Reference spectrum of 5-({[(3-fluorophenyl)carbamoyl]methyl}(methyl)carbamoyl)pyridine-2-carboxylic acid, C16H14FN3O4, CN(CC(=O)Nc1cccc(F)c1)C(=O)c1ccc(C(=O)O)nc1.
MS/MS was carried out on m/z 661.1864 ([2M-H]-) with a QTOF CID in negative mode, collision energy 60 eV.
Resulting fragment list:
faint: [136.020]
moderate: [78.035 / 110.041 / 122.061 / 147.056 / 175.051 / 207.057]
intense: [149.072 / 286.099]
CCS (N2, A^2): 245.5
